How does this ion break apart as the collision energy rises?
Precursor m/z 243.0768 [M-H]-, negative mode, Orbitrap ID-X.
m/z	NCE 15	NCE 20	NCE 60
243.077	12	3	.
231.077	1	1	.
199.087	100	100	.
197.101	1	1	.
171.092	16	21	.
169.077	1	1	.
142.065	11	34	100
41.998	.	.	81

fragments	199.087 C12H11N2O-; 171.092 C11H11N2-; 41.998 CNO-
formula	C13H12N2O3
smiles	c12ccccc1nc(C(=O)NCC(=O)O)cc2C
